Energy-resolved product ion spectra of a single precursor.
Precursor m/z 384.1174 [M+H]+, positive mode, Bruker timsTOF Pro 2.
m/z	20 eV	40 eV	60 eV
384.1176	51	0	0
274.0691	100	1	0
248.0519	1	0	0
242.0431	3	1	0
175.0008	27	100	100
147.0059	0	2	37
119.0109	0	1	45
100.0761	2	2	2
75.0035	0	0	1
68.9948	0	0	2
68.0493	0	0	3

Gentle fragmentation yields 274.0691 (C12H11F3NO3+) as the main ion, while stronger fragmentation makes 175.0008 (C7H2F3O2+) the main ion.
FRAGMENTS: 274.0691 C12H11F3NO3+; 175.0008 C7H2F3O2+; 147.0059 C6H2F3O+; 119.0109 C5H2F3+
FORMULA: C17H16F3N3O4
SMILES: COC1CC(c2nc(C3CC3)no2)N(C(=O)c2cc(F)c(F)c(O)c2F)C1
NAME: 3-[(2R,4S)-2-(3-cyclopropyl-1,2,4-oxadiazol-5-yl)-4-methoxypyrrolidine-1-carbonyl]-2,5,6-trifluorophenol
